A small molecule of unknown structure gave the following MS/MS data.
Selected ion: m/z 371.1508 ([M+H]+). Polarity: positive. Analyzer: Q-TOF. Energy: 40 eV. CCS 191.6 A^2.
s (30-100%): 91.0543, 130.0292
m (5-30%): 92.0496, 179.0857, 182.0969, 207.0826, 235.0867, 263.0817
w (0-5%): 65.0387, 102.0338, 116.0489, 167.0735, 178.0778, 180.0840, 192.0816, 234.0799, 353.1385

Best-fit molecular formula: C22H18N4O2. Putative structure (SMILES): O=C(NCc1ccccn1)c1nn(Cc2ccccc2)c(=O)c2ccccc12.
